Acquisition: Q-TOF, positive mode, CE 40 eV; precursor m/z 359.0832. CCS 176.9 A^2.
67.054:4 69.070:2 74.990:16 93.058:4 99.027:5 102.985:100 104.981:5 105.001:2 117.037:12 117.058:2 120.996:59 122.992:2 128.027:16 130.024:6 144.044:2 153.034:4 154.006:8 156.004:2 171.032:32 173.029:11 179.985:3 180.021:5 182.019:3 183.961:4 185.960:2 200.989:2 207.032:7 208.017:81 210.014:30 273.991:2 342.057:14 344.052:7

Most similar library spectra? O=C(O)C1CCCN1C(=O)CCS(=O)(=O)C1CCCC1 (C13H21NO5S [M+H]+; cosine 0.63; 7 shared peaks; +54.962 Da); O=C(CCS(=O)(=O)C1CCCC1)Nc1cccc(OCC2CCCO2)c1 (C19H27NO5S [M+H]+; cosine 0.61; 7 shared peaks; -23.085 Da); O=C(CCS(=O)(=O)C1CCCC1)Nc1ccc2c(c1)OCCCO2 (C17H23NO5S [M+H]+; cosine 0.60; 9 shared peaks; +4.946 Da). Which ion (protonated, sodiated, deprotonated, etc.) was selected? [M+H]+. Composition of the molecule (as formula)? C15H19ClN2O4S. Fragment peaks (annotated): 342.057 C15H17ClNO4S+, 208.017 C10H7ClNO2+, 171.032 C7H8ClN2O+, 128.027 C6H7ClN+, 120.996 C3H5O3S+, 117.037 C5H9OS+, 102.985 C3H3O2S+, 74.990 C2H3OS+. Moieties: amide, sulfone, benzene ring, aryl chloride. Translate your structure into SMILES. NC(=O)c1cc(NC(=O)CCS(=O)(=O)C2CCCC2)ccc1Cl.
